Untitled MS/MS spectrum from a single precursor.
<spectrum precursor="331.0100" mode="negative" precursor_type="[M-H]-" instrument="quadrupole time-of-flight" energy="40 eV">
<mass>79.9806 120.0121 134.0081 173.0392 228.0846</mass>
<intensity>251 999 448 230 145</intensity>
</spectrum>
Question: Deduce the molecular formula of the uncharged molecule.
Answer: C11H13ClN4O2S2
Question: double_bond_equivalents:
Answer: 7
Question: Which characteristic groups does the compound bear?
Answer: sulfonamide, thiophene, aryl chloride
Question: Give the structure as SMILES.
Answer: O=S(=O)(NCc1cn(Cc2ccc(Cl)s2)nn1)C1CC1
